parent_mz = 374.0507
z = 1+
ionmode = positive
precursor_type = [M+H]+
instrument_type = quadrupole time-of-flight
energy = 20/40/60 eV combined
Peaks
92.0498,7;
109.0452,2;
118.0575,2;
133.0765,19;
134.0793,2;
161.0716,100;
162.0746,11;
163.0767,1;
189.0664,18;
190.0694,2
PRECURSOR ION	C17H17BrN3O2+
FRAGMENTS	189.0664 C10H9N2O2+; 161.0716 C9H9N2O+; 133.0765 C8H9N2+
FORMULA	C17H16BrN3O2
RDBE	11
SMILES	c1cc(NC(=O)Cn2c(=O)n(C)c3ccccc32)c(Br)cc1C
